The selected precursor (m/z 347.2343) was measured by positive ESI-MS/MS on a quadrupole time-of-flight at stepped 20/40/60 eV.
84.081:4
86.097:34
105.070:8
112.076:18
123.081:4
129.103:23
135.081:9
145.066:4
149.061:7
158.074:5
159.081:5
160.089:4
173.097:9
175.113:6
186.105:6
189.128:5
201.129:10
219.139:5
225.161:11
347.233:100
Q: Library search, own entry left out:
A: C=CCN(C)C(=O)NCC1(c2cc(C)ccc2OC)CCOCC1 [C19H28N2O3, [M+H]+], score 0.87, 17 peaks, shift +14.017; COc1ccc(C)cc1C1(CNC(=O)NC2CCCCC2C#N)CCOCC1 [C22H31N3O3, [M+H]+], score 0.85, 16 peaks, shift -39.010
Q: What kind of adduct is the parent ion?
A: [M+H]+
Q: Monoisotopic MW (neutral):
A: 346.2256
Q: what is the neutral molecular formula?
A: C20H30N2O3
Q: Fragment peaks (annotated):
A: 225.161 C12H21N2O2+; 201.129 C14H17O+; 129.103 C6H13N2O+; 112.076 C6H10NO+; 86.097 C5H12N+
Q: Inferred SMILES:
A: C=C(C)CN(C)C(=O)NCC1(c2cc(C)ccc2OC)CCOCC1
